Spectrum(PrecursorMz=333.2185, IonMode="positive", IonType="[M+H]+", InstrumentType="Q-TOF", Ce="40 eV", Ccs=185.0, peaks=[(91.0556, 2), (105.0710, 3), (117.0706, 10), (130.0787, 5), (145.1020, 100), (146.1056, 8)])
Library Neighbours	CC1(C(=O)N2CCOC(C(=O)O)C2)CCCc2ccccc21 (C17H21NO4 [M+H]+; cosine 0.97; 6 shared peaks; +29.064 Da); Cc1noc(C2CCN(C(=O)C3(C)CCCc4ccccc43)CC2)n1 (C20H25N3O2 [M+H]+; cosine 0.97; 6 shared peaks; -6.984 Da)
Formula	C19H28N2O3
Precursor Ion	C19H29N2O3+
Rdbe	7
Smiles	CN(CC(=O)O)CC1CN(Cc2ccc3c(c2)CCCC3)CCO1
